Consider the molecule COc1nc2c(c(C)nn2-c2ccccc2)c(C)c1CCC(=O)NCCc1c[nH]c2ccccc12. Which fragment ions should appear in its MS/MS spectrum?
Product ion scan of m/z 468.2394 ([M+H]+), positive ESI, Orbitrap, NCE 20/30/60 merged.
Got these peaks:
| m/z | rel. int. |
|---|---|
| 117.0693 | 3 |
| 143.0726 | 3 |
| 144.0804 | 54 |
| 161.1069 | 3 |
| 195.0914 | 2 |
| 215.0813 | 2 |
| 225.1023 | 2 |
| 236.1180 | 2 |
| 243.1127 | 12 |
| 252.1128 | 4 |
| 254.1286 | 13 |
| 266.1288 | 88 |
| 308.1393 | 54 |
| 325.1656 | 8 |
| 468.2387 | 100 |
